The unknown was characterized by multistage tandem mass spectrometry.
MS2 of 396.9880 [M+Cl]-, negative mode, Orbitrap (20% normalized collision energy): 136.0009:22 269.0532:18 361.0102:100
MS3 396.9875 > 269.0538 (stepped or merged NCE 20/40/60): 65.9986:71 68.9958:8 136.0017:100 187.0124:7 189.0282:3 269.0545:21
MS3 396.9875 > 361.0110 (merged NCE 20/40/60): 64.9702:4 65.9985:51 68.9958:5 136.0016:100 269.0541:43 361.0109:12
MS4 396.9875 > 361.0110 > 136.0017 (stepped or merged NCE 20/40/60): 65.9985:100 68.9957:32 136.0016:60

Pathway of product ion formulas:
C13H9ClF3N2O5S- -(ClH)-> C13H8F3N2O5S- -(C9H7NO4S)-> C4HF3NO-
FORMULA	C13H9F3N2O5S
SMILES	O=S(=O)(NCc1ccco1)c1ccc(-c2cc(C(F)(F)F)on2)o1
NAME	N-[(FURAN-2-YL)METHYL]-5-[5-(TRIFLUOROMETHYL)-1,2-OXAZOL-3-YL]FURAN-2-SULFONAMIDE
